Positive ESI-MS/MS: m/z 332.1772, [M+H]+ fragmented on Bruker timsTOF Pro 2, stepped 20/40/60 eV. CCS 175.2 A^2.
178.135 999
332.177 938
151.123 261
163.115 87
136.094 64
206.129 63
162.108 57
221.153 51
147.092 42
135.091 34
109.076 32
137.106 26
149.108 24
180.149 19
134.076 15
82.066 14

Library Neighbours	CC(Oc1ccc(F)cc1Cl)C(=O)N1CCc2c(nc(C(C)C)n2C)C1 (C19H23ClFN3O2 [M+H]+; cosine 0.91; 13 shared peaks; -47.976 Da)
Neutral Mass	331.1696
Candidate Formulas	C9H24F2N7O2P (+0.6 ppm), C18H22FN3O2 (+1.0 ppm), C10H27ClFN7S (-6.6 ppm), C12H27ClFN3O4 (+7.6 ppm); 35 CHNOPSFCl formulas within 10 ppm
Formula	C18H22FN3O2
Groups	amide; benzene ring; imidazole; aryl fluoride
Smiles	CC(C)c1nc2c(n1C)CCN(C(=O)COc1ccc(F)cc1)C2
